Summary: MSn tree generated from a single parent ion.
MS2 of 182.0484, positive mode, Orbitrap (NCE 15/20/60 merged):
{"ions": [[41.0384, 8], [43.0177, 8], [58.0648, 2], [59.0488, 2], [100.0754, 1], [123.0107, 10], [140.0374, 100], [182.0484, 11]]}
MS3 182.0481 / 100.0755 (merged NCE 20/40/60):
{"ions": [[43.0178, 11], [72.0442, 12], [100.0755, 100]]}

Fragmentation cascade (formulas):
C5H12NO4S+, minus H2O3S gives C5H10NO+
- Precursor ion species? [M+H]+
- Neutral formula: C5H11NO4S
- Compound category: Organosulfonic acids and derivatives
- Give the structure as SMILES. CC(=O)NCCCS(=O)(=O)O
- Identify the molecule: Acamprosate
